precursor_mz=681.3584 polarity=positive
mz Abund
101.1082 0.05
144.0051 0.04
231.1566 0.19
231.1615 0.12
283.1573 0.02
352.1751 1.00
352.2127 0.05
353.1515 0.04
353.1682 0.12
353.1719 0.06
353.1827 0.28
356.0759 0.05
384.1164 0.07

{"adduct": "[2M+Na]+", "neutral_mass": "329.1852", "formula": "C17H23N5O2", "precursor_ion": "C34H46N10NaO4+", "fragments": "352.1751 C17H23N5NaO2+; 144.0051 C6H3NNaO2+; 101.1082 C5H13N2+", "smiles": "CCn1ccnc1CN1CCCN(C(=O)c2cccnc2O)CC1", "instrument": "Bruker timsTOF Pro 2", "collision_energy": "60 eV", "ccs": "257.3"}
